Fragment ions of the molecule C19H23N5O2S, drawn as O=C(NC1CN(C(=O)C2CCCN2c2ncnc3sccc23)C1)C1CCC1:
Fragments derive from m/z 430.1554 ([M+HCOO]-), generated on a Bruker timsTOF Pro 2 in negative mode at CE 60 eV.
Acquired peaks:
96.044, 7 "C5H6NO-"
97.065, 6 "C6H9O-"
98.060, 16 "C5H8NO-"
107.992, 8
124.077, 16 "C7H10NO-"
135.003, 100 "C6H3N2S-"
149.019, 68 "C7H5N2S-"
150.013, 21 "C6H4N3S-"
161.017, 6 "C8H5N2S-"
164.027, 2
176.029, 74 "C8H6N3S-"
202.008, 39 "C9H4N3OS-"
204.026, 2 "C9H6N3OS-"
204.060, 31 "C10H10N3S-"
230.041, 4 "C11H8N3OS-"
